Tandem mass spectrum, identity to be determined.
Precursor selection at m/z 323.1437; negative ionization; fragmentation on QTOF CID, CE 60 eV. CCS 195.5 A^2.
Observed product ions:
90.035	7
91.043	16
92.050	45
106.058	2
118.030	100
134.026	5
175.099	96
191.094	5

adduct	[M-H]-
formula	C16H24N2O3S
smiles	CC(C)CC(=O)Nc1ccc(S(=O)(=O)NC2CCCC2)cc1
